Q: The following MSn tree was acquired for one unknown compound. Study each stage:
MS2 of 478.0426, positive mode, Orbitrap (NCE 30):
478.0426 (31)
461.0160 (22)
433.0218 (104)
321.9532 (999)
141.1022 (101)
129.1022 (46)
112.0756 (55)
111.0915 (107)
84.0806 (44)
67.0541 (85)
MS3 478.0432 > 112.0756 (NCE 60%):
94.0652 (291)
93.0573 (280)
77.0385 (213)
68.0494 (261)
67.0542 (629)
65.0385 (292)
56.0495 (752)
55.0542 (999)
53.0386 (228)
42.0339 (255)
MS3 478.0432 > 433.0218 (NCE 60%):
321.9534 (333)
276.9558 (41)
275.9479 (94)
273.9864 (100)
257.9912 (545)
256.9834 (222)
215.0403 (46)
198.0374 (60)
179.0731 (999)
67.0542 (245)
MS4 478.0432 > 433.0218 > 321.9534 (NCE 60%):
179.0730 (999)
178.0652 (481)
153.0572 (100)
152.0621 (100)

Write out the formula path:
C20H21BrN3O4S+ -(C14H11BrN2O3S)-> C6H10NO+
C20H21BrN3O4S+ -(CH3NO)-> C19H18BrN2O3S+ -(C6H9NO)-> C13H9BrNO2S+
ADDUCT	[M+H]+
FORMULA	C20H20BrN3O4S
SMILES	NC(=O)C1CCN(C(=O)CN2c3ccc(Br)cc3-c3ccccc3S2(=O)=O)CC1
NAME	1-[(9-BROMO-5,5-DIOXIDO-6H-DIBENZO[C,E][1,2]THIAZIN-6-YL)ACETYL]-4-PIPERIDINECARBOXAMIDE
